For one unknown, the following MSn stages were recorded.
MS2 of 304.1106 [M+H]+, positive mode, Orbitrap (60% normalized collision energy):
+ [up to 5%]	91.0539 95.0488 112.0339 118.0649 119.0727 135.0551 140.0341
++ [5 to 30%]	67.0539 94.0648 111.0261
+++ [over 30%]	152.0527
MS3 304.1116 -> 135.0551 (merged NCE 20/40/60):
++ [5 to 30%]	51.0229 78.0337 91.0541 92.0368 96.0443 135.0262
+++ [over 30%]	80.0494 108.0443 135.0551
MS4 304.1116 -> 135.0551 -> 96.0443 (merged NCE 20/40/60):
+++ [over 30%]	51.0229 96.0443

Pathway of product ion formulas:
C15H18N3O2S+ -(C8H11NOS)-> C7H7N2O+ -(C2HN)-> C5H6NO+
FORMULA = C15H17N3O2S
SMILES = CN(Cc1nc2c(s1)CCCC2)C(=O)c1ccc[nH]c1=O
